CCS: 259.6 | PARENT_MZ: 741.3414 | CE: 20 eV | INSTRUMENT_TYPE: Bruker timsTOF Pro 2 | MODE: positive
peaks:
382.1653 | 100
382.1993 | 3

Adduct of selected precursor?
[2M+Na]+
So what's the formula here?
C18H22FN5O2
